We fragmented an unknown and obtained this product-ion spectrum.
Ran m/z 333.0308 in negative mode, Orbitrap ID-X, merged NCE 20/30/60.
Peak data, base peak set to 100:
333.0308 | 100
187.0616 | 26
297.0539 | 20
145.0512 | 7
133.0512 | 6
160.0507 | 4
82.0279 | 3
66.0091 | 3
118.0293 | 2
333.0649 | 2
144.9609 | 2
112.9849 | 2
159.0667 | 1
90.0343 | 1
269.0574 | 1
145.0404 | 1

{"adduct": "[M-H]-", "formula": "C15H12Cl2N4O", "smiles": "O=C1CCCC2=C1C(c1ccc(Cl)cc1Cl)n1ncnc1N2"}
